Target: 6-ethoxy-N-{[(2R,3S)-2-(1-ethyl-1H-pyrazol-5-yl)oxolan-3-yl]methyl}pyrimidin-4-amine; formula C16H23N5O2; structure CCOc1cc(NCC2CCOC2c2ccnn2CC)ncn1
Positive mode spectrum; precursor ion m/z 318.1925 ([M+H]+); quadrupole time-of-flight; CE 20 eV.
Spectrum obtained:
>30%: m/z 152.0825 [C7H10N3O+], 167.1185 [C9H15N2O+], 318.1928 [C16H24N5O2+]
5-30%: m/z 179.1184 [C10H15N2O+]
<5%: m/z 124.0511 [C5H6N3O+], 222.1230 [C11H16N3O2+]
Ion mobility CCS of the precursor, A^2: 173.5
